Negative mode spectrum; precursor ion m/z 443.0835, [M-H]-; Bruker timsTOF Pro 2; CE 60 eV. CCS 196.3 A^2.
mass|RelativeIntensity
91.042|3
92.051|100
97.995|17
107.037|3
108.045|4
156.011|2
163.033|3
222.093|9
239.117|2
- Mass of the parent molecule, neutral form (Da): 444.0926
- What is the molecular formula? C20H20N4O4S2
- Determine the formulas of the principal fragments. 222.093 C15H12NO-; 97.995 C3H2N2S-; 92.051 C6H6N-
- Count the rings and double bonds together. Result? 13
- Which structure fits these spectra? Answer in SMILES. CC(=O)NC(CC(=O)Nc1ccc(S(=O)(=O)Nc2nccs2)cc1)c1ccccc1
